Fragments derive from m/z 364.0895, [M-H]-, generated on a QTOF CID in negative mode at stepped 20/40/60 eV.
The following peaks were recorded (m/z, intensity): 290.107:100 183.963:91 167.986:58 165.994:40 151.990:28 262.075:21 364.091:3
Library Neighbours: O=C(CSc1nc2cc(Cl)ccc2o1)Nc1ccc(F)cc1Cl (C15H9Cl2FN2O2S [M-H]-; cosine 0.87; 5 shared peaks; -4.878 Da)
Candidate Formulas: C17H20ClN3O2S (+0.8 ppm), C15H16F5N3S (-4.7 ppm), C16H9F2N9 (+5.1 ppm), C17H17ClFN3O3 (+6.9 ppm), C17H19NO6S (+9.5 ppm); 116 CHNOPSFCl formulas within 10 ppm
Formula: C17H20ClN3O2S
Fragments: 183.963 C7H3ClNOS-; 151.990 C7H3ClNO-
Smiles: O=C(CSc1nc2cc(Cl)ccc2o1)NC1CCN(C2CC2)CC1
Name: 2-[(5-chloro-1,3-benzoxazol-2-yl)sulfanyl]-N-(1-cyclopropylpiperidin-4-yl)acetamide
